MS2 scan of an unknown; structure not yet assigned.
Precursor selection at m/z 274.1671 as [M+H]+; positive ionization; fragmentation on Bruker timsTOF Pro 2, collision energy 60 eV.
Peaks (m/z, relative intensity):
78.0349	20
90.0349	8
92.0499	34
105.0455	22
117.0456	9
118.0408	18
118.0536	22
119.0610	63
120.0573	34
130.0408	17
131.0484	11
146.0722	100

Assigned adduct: [M+H]+. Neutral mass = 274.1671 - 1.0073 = 273.1598 Da.
At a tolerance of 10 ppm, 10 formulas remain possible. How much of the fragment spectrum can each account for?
C11H20FN5O2 -1.0 ppm, 31%
C12H24N3O2P -2.9 ppm, 31%
C14H19N5O +3.2 ppm, 100%
Of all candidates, C14H19N5O explains the product ions best (+3.2 ppm, RDBE 8).
Key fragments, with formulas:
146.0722 C8H8N3+, loss of C6H12N2O
130.0408 C7H4N3+, loss of C7H16N2O
117.0456 C7H5N2+, loss of C7H15N3O
92.0499 C6H6N+, loss of C8H14N4O
78.0349 C5H4N+, loss of C9H16N4O
Structure: c1(C)cc(C(=O)N(C)C2CCNC2)c2cnn(C)c2n1 (C14H19N5O).
